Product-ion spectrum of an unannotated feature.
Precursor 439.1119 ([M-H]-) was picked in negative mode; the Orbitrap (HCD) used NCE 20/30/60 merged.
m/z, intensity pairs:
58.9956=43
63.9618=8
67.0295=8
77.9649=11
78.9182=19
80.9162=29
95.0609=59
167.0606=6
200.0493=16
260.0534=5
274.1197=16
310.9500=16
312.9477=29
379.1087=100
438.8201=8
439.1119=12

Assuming [M-H]-, what neutral mass results? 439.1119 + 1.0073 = 440.1192 Da.
149 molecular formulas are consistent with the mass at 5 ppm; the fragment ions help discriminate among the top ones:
C16H18F2N8O3S +0.3 ppm, 69%
C13H27F2N2O8PS -0.5 ppm, 69%
C12H23F3N4O8S +0.7 ppm, 69%
C18H24N4O5S2 +0.8 ppm, 69%
Tie-break: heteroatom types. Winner C18H24N4O5S2 (+0.8 ppm, RDBE 9); runner-up C16H18F2N8O3S needs more element kinds.
Given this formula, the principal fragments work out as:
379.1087 C16H19N4O5S-, loss of C2H4S
274.1197 C14H16N3O3-, loss of C4H7NO2S2
260.0534 C9H14N3O2S2-, loss of C9H9NO3
200.0493 C7H10N3O2S-, loss of C11H13NO3S
95.0609 C5H7N2-, loss of C13H16N2O5S2
63.9618 O2S-, loss of C18H23N4O3S
58.9956 C2H3S-, loss of C16H20N4O5S
Interpreted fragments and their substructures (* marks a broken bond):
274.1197 *c1nn(CC)cc1C(=O)Nc1cc(OC)cc(OC)c1
260.0534 *c1cn(CC)nc1S(=O)(=O)N1CCSCC1
95.0609 *c1cn(CC)nc1*
Annotated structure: N-(3,5-DIMETHOXYPHENYL)-1-ETHYL-3-(THIOMORPHOLINE-4-SULFONYL)-1H-PYRAZOLE-4-CARBOXAMIDE (C18H24N4O5S2), CCn1cc(C(=O)Nc2cc(OC)cc(OC)c2)c(S(=O)(=O)N2CCSCC2)n1
